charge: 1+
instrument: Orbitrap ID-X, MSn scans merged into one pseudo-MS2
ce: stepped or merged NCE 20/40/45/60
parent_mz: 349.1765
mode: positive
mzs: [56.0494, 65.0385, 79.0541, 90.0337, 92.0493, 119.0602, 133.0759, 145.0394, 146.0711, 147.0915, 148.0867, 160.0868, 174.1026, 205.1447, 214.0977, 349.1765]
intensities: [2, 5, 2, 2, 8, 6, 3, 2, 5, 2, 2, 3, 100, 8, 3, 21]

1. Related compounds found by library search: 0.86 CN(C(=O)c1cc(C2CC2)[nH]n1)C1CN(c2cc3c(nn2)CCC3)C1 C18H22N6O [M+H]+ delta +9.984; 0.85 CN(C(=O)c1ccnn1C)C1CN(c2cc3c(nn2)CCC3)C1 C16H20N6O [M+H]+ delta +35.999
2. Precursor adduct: [M+H]+
3. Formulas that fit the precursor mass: C19H28N2S2 (-0.5 ppm), C19H20N6O (-1.8 ppm), C16H29O6P (-2.7 ppm); 27 CHNOPSFCl formulas within 5 ppm
4. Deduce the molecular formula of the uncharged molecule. C19H20N6O
5. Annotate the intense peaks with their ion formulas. 214.0977 C12H12N3O+, 205.1447 C11H17N4+, 174.1026 C10H12N3+, 146.0711 C8H8N3+, 133.0759 C8H9N2+, 119.0602 C7H7N2+
6. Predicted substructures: amide, benzene ring, pyrazole
7. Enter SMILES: CN(C(=O)c1n[nH]c2ccccc12)C1CN(c2cc3c(nn2)CCC3)C1
